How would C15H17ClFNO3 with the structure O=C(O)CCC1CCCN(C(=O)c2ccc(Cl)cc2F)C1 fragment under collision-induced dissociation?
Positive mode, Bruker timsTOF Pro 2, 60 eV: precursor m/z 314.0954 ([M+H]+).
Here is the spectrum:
>30%: 128.9906 [C6H3ClF+],156.9878
5-30%: 108.9844 [C6H2Cl+]
<5%: 74.0158,93.0144 [C6H2F+]
